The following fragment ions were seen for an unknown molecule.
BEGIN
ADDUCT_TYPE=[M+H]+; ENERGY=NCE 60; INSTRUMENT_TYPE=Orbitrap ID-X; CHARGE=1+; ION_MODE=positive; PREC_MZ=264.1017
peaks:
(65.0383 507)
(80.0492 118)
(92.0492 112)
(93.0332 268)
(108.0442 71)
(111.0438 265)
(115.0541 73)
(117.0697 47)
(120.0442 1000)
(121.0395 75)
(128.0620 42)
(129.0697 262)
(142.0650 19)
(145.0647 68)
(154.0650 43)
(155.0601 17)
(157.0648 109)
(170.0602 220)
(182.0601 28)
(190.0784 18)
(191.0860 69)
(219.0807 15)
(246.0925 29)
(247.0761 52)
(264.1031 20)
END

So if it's [M+H]+, the molecule itself is 264.1017 - 1.0073 = 263.0944 Da.
Mass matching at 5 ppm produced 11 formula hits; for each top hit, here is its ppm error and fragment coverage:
C7H11F2N7O2 +0.7 ppm, 97%
C17H13NO2 -0.8 ppm, 95%
C8H15FN5O2P -1.2 ppm, 97%
C9H15ClFN5O -1.9 ppm, 55%
C12H13F4NO +4.2 ppm, 60%
Rather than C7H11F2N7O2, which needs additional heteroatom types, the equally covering C17H13NO2 is selected (-0.8 ppm, RDBE 12).
MS2 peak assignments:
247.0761 C17H11O2+, loss of ammonia (H3N)
170.0602 C11H8NO+, loss of C6H6O
145.0647 C10H9O+, loss of C7H5NO
129.0697 C10H9+, loss of C7H5NO2
120.0442 C7H6NO+, loss of C10H8O
115.0541 C9H7+, loss of C8H7NO2
93.0332 C6H5O+, loss of C11H9NO
92.0492 C6H6N+, loss of C11H8O2
65.0383 C5H5+, loss of C12H9NO2
Interpreted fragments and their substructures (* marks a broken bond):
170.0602 *N=Cc1c(O)ccc2ccccc12
145.0647 *c1c(O)ccc2ccccc12
129.0697 *c1ccc2ccccc2c1*
120.0442 *C=Nc1ccccc1O
Which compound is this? HAMNO, C17H13NO2, SMILES Oc1ccccc1N=Cc1c(O)ccc2ccccc12.
Compound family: Benzenoids > Naphthalenes > Naphthols and derivatives
